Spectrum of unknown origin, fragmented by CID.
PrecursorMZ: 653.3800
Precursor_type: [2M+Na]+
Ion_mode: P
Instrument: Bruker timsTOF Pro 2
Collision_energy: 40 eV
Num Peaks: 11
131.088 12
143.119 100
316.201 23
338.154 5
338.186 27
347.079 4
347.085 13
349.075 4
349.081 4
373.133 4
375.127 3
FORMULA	C18H25N3O2
NAME	N-[(4-cyclopropylphenyl)methyl]-octahydropyrazino[2,1-c][1,4]oxazine-8-carboxamide
SMILES	O=C(NCc1ccc(C2CC2)cc1)N1CCN2CCOCC2C1
